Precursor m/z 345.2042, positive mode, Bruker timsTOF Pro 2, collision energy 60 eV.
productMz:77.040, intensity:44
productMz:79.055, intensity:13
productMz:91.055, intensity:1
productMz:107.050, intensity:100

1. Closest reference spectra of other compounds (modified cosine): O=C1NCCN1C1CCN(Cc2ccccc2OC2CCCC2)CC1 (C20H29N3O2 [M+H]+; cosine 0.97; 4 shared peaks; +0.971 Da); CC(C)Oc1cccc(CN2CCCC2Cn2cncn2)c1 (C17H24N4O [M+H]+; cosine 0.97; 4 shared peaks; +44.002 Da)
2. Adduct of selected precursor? [M+H]+
3. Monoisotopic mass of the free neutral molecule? 344.1961
4. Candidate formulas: C15H29N4O3P (-2.3 ppm), C17H24N6O2 (+2.5 ppm), C13H30ClFN4O3 (-6.2 ppm); 38 CHNOPSFCl formulas within 10 ppm
5. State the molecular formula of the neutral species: C17H24N6O2
6. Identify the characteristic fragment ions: 77.040 = phenyl
7. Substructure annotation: amide, tertiary amine, benzene ring, piperazine
8. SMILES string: CC(C)Oc1cccc(CN2CCN(C(=O)Cn3cnnn3)CC2)c1
